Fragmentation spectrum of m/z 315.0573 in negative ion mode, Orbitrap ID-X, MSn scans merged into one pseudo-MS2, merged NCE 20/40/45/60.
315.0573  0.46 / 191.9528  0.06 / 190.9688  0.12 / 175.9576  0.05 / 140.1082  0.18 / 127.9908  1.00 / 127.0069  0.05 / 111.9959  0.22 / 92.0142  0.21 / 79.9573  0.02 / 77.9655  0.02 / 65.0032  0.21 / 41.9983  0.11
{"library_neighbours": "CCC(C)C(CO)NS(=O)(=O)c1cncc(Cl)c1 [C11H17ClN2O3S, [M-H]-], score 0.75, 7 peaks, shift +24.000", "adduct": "[M-H]-", "formula": "C13H17ClN2O3S", "fragments": "140.1082 C8H14NO-, 111.9959 C5H3ClN-, 65.0032 C4HO-", "smiles": "CC1(C)CCCC1C(=O)NS(=O)(=O)c1cncc(Cl)c1"}
